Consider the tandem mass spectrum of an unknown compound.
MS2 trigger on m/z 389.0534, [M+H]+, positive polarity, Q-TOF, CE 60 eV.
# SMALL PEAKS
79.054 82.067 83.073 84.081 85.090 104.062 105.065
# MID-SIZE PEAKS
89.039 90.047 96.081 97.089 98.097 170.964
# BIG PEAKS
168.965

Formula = C15H21BrN2O3S
Smiles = CC1CC(N)CCN1C(=O)CS(=O)(=O)Cc1cccc(Br)c1
